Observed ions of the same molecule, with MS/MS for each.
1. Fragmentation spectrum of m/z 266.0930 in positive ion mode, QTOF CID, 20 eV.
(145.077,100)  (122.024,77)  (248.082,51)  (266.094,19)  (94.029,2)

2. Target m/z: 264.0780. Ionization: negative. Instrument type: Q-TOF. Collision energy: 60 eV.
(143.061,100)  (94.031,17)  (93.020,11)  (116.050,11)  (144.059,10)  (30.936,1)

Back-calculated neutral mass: 265.0857 from 266.0930 as [M+H]+; 265.0853 from 264.0780 as [M-H]-.
What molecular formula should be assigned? C15H11N3O2
Top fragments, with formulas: from the [M+H]+ precursor, 248.082 C15H10N3O+; 145.077 C9H9N2+; 122.024 C6H4NO2+
Structure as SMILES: c1ccc2cccc(NC(=O)c3ccc(=O)[nH]c3)c2n1
Structure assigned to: 6-oxo-N-(quinolin-8-yl)-1,6-dihydropyridine-3-carboxamide
